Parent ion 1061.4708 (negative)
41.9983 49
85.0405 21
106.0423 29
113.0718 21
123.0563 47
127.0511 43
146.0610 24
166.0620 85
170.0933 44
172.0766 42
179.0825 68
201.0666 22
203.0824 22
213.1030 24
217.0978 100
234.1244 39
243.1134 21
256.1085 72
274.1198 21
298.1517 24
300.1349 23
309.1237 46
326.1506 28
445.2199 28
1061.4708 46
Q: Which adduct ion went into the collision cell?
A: [M-H]-
Q: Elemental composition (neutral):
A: C54H66N10O13
Q: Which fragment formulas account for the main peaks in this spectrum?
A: 217.0978 C12H13N2O2-; 179.0825 C9H11N2O2-; 41.9983 CNO-
Q: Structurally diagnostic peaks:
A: 41.9983 = cyanate
Q: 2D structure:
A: CC(NC(=O)C(Cc1ccccc1)NC(=O)C(CCC(N)=O)NC(=O)CNC(=O)C1CCCN1C(=O)C(Cc1ccccc1)NC(=O)C(N)Cc1ccc(O)cc1)C(=O)NC(Cc1ccccc1)C(=O)NC(CO)C(=O)O
Q: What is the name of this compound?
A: chemerin C-terminal peptide
Q: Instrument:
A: Orbitrap ID-X, MSn scans merged into one pseudo-MS2
Q: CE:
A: stepped or merged NCE 20/40/45/60
